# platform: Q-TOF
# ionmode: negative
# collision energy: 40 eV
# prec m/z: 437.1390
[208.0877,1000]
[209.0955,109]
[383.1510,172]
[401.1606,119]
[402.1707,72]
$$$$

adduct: [M+Cl]-
neutral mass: 402.1692
candidate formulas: C23H22N4O3 (+1.0 ppm), C23H30O2S2 (+2.2 ppm), C15H26N6O5S (+2.6 ppm), C10H27ClN10O3S (+4.8 ppm); 124 CHNOPSFCl formulas within 10 ppm
formula: C23H22N4O3
fragments: 402.1707 C23H22N4O3-, 401.1606 C23H21N4O3-, 383.1510 C23H19N4O2-, 208.0877 C13H10N3-
smiles: O=C(CN1C(=O)C2CCCCC2C1=O)Nc1ccccc1-c1nc2ccccc2[nH]1
